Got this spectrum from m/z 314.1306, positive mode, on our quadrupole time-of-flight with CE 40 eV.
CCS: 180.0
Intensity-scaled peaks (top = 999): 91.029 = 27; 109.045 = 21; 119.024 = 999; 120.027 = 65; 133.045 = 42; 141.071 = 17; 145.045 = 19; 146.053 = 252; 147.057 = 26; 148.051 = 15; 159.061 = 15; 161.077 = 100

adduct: [M+H]+
neutral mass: 313.1227
precursor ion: C17H17FN3O2+
fragments: 161.077 C11H10F+, 146.053 C10H7F+, 119.024 C6H3N2O+
diagnostic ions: 109.045 = fluorobenzyl
formula: C17H16FN3O2
rdbe: 11
groups: amide; nitrile; benzene ring; aryl fluoride
smiles: N#Cc1cc(C(=O)NCC2CCOC2c2ccc(F)cc2)c[nH]1
name: 5-cyano-N-{[(2R,3S)-2-(4-fluorophenyl)oxolan-3-yl]methyl}-1H-pyrrole-3-carboxamide
